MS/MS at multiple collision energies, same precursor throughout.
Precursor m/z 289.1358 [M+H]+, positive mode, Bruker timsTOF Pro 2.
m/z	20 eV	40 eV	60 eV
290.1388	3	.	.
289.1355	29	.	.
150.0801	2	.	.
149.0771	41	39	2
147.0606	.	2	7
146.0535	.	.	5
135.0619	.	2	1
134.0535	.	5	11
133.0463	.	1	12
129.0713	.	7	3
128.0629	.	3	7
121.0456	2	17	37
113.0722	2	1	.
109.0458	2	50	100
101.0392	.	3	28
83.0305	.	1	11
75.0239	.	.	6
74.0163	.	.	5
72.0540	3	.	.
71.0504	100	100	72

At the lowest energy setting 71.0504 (C4H7O+) is the base peak; at the highest, 109.0458 (C7H6F+) is.
{"formula": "C16H17FN2O2", "name": "5-[1-(3-fluorophenyl)cyclobutyl]-3-(oxolan-2-yl)-1,2,4-oxadiazole", "smiles": "Fc1cccc(C2(c3nc(C4CCCO4)no3)CCC2)c1"}
